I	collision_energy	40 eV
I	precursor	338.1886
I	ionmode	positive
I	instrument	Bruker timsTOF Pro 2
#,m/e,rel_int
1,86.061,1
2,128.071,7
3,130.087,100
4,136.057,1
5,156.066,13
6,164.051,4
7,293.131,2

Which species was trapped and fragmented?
[M+H]+
Which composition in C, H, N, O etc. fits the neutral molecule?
C17H24FN3O3
Candidate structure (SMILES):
CN(C)Cc1ccc(CNC(=O)N2CC3COCC(C2)O3)cc1F
Compound:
N-({4-[(dimethylamino)methyl]-3-fluorophenyl}methyl)-3,9-dioxa-7-azabicyclo[3.3.1]nonane-7-carboxamide
